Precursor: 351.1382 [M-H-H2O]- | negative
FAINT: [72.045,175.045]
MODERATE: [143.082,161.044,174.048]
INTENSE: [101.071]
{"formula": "C18H19FN6O2", "fragments": "174.048 C9H5FN3-; 101.071 C4H9N2O-", "rdbe": "12", "smiles": "COc1ncc(NC(=O)N2CCCN(c3ncccc3F)CC2)cc1C#N", "instrument": "Bruker timsTOF Pro 2", "collision_energy": "40 eV", "ccs": "194.3"}
